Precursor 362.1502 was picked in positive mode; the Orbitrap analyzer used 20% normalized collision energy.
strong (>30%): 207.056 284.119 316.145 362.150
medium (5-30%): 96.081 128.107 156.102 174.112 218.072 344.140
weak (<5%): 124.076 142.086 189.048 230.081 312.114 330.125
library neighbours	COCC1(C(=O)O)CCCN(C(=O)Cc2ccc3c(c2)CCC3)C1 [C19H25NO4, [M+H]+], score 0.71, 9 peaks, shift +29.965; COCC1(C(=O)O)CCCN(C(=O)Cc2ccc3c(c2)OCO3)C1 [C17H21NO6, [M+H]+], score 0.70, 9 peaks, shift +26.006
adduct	[M+H]+
formula	C18H20FN3O4
fragments	344.140 C18H19FN3O3+, 316.145 C17H19FN3O2+, 284.119 C16H15FN3O+, 156.102 C8H14NO2+, 96.081 C6H10N+
smiles	OC(=O)C1(COC)CCN(C(=O)c2cc(-c3ccc(F)cc3)n[nH]2)CC1
